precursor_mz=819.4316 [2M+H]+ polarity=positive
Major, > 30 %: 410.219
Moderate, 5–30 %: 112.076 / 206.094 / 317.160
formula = C22H27N5O3
groups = amide, urea, benzene ring, pyridine, piperidine, morpholine
smiles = O=C(Nc1ccc(N2CCOCC2)nc1)C1CCN(C(=O)Nc2ccccc2)CC1
instrument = Bruker timsTOF Pro 2
collision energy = 40 eV
ccs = 278.6
